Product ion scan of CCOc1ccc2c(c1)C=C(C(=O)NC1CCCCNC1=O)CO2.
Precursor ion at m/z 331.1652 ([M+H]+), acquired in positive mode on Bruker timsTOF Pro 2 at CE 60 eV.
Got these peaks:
91.0547 <0.20>
103.0547 <0.02>
118.0419 <0.03>
119.0495 <0.11>
131.0498 <0.04>
147.0447 <1.00>
175.0762 <0.08>
CCS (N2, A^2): 185.6
